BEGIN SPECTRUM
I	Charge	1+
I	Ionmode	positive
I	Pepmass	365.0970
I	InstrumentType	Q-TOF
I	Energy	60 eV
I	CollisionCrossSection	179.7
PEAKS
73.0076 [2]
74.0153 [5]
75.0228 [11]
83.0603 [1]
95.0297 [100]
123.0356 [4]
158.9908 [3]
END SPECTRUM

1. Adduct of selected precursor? [M+H]+
2. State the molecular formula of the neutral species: C17H17FN2O4S
3. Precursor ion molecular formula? C17H18FN2O4S+
4. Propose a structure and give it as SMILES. O=C(Oc1ccccc1)N1CCN(S(=O)(=O)c2ccc(F)cc2)CC1
5. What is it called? phenyl 4-(4-fluorobenzenesulfonyl)piperazine-1-carboxylate
